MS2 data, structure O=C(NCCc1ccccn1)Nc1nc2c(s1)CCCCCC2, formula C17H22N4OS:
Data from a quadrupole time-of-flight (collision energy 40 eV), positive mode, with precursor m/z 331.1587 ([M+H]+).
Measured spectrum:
m/z	Relative
94.066	3
106.066	24
123.092	10
149.072	4
183.096	8
209.075	100
Collision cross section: 183.4
